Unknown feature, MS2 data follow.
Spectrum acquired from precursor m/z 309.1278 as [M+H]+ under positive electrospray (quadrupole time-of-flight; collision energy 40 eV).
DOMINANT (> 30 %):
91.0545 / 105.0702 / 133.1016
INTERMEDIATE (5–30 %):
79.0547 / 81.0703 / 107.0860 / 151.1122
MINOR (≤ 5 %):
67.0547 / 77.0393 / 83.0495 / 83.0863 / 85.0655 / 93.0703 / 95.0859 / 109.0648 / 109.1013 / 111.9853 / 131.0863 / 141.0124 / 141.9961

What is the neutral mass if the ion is [M+H]+? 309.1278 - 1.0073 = 308.1205 Da.
Note: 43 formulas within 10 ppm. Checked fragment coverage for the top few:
C12H21FN2O4S -0.3 ppm, 99%
C15H20N2O3S +3.4 ppm, 100%
C9H21N6O2PS +6.8 ppm, 100%
C8H17FN8O2S +8.4 ppm, 100%
Fragment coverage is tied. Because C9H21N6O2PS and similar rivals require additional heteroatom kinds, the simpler C15H20N2O3S is chosen (+3.4 ppm; RDBE 7).
Fragment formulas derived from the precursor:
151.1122 C10H15O+, loss of C5H6N2O2S
133.1016 C10H13+, loss of C5H8N2O3S
107.0860 C8H11+, loss of C7H10N2O3S
105.0702 C8H9+, loss of C7H12N2O3S
91.0545 C7H7+, loss of C8H14N2O3S
81.0703 C6H9+, loss of C9H12N2O3S
79.0547 C6H7+, loss of C9H14N2O3S
The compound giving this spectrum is 2-{[(2-cyclohexylcyclopropyl)formamido]methyl}-1,3-thiazole-4-carboxylic acid, C15H20N2O3S, SMILES O=C(O)c1csc(CNC(=O)C2CC2C2CCCCC2)n1.
